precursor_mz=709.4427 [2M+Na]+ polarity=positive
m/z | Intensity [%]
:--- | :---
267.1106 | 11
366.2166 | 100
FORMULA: C20H29N3O2
FRAGMENTS: 267.1106 C14H16N2NaO2+
SMILES: O=C(CCNC(=O)NC1CCCCC1)NCC1(c2ccccc2)CC1
INSTRUMENT: Bruker timsTOF Pro 2
COLLISION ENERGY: 60 eV
CCS: 276.3
